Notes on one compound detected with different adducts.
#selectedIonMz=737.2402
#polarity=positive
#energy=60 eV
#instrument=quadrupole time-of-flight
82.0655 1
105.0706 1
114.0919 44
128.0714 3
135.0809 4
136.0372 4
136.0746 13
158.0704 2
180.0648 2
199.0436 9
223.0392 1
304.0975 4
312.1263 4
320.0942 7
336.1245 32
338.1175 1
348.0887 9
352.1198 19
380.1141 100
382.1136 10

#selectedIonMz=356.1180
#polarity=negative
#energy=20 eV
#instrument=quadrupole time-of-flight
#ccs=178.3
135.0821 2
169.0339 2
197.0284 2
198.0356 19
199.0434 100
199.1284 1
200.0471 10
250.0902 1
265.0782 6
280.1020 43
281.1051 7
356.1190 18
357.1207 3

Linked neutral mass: 357.1255 from 737.2402 as [2M+Na]+; 357.1253 from 356.1180 as [M-H]-
{"formula": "C16H23NO6S", "fragments": "from the [2M+Na]+ precursor, 380.1141 C16H23NNaO6S+, 352.1198 C15H23NNaO5S+, 336.1245 C15H23NNaO4S+, 199.0436 C9H11O3S+, 114.0919 C6H12NO+", "smiles": "COCC1(C(=O)O)CCCN1S(=O)(=O)c1ccc(OC)c(C)c1C"}
